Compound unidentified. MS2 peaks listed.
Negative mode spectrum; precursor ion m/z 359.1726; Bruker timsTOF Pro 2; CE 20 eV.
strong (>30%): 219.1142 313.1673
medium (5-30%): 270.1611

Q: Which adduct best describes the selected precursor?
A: [M+HCOO]-
Q: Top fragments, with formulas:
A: 313.1673 C17H21N4O2-; 219.1142 C12H15N2O2-
Q: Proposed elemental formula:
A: C17H22N4O2
Q: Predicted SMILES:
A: Cc1n[nH]cc1CNC(=O)N1CCC(c2ccc(O)cc2)CC1
Q: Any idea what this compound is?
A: 4-(4-hydroxyphenyl)-N-[(3-methyl-1H-pyrazol-4-yl)methyl]piperidine-1-carboxamide
